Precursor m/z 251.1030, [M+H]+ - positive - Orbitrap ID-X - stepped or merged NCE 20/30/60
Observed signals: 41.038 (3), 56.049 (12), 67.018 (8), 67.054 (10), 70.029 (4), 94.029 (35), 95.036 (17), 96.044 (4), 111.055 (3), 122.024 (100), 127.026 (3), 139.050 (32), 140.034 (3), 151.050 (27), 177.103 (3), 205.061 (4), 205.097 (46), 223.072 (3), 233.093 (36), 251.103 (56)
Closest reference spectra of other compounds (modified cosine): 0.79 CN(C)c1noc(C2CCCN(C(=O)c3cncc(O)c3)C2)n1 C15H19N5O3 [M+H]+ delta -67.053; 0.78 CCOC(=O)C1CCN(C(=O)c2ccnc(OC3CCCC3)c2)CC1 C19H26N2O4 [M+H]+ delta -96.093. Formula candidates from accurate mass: C12H20ClFS (-0.4 ppm), C12H14N2O4 (+1.5 ppm), C9H15FN2O5 (-3.1 ppm), C13H10N6 (-3.9 ppm), C15H13F3 (-4.8 ppm); 7 CHNOPSFCl formulas within 5 ppm. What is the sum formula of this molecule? C12H14N2O4. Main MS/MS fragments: 233.093 C12H13N2O3+, 205.097 C11H13N2O2+, 139.050 C6H7N2O2+, 122.024 C6H4NO2+, 94.029 C5H4NO+. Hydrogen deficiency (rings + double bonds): 7. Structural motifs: carboxylic acid, amide, pyridine. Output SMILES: O=C(NCC1(C(=O)O)CCC1)c1cc[nH]c(=O)c1.
